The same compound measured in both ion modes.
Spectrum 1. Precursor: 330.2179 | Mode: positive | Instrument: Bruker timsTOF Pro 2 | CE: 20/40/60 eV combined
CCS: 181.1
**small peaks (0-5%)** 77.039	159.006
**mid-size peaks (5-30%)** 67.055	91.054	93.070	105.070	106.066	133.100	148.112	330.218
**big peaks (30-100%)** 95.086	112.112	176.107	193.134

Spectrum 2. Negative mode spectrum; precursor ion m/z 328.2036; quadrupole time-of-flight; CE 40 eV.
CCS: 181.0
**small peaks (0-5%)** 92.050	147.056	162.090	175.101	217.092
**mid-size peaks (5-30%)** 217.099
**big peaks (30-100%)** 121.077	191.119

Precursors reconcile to 329.2106 from 330.2179 as [M+H]+, 329.2109 from 328.2036 as [M-H]-.
Question: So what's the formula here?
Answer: C19H27N3O2
Question: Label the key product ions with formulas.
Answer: from the [M+H]+ precursor, 193.134 C11H17N2O+, 176.107 C11H14NO+, 112.112 C7H14N+, 106.066 C7H8N+, 95.086 C7H11+
Question: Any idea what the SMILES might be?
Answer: N(C(=O)C(C)C)c1cccc(CNC(=O)NCC2CC=CCC2)c1
